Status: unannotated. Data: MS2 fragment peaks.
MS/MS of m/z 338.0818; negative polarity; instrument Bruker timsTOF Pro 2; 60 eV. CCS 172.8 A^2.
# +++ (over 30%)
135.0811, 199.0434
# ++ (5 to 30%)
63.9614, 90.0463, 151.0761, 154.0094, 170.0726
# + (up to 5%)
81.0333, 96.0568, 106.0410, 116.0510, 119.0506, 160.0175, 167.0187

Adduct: [M-H]-
Formula: C14H17N3O5S
Smiles: COCCc1ccc(S(=O)(=O)Nc2cnn(C)c2C(=O)O)cc1
